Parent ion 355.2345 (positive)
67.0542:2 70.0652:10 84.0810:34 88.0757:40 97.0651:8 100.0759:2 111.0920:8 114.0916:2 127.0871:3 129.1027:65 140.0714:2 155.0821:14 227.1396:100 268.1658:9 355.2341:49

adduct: [M+H]+
formula: C17H30N4O4
fragments: 227.1396 C11H19N2O3+, 129.1027 C6H13N2O+, 88.0757 C4H10NO+
smiles: C(NC(=O)NC1CCCN(C)C1=O)C1(N2CCOCC2)CCOCC1
name: 3-(1-methyl-2-oxopiperidin-3-yl)-1-{[4-(morpholin-4-yl)oxan-4-yl]methyl}urea
instrument: Bruker timsTOF Pro 2
collision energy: stepped 20/40/60 eV
ccs: 182.8
